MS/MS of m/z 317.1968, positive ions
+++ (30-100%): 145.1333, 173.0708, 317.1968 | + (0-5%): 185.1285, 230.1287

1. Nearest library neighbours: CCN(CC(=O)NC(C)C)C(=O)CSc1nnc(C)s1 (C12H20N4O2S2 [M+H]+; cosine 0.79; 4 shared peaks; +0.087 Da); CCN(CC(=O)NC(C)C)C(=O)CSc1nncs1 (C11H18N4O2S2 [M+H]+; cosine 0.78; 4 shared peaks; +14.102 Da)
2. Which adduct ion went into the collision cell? [M+H]+
3. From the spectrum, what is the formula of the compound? C17H24N4O2
4. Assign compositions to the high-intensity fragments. 230.1287 C13H16N3O+; 173.0708 C10H9N2O+; 145.1333 C7H17N2O+
5. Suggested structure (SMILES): Cc1nc2ccccc2n1CC(=O)NCCCN1CCOCC1
6. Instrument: Orbitrap ID-X
7. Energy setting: NCE 20%
